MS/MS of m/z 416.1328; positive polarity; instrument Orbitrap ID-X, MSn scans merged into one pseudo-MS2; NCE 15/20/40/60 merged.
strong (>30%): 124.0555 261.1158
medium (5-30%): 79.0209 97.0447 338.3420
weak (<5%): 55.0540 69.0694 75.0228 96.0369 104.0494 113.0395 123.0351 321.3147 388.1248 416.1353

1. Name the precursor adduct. [M+H]+
2. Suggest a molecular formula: C22H22FNO4S
3. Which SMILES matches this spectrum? Cc1ccc(S(=O)(=O)N(CC(O)COc2ccccc2)c2ccc(F)cc2)cc1
